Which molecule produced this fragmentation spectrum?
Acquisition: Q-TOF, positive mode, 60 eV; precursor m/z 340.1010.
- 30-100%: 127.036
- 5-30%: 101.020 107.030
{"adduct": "[M+H]+", "formula": "C17H11F2N5O", "groups": "benzene ring; pyrazole; aryl fluoride", "smiles": "O=c1c2cnn(-c3ccccc3)c2nnn1Cc1ccc(F)cc1F", "name": "3-[(2,4-difluorophenyl)methyl]-7-phenyl-3H,4H,7H-pyrazolo[3,4-d][1,2,3]triazin-4-one"}
